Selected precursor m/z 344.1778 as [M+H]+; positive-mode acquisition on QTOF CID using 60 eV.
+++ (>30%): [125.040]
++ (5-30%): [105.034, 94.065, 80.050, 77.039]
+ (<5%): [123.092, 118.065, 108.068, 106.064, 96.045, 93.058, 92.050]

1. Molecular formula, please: C19H22FN3O2
2. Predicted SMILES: CCOc1ccc(CNC2CC(=O)N(C)C2c2cccnc2)cc1F
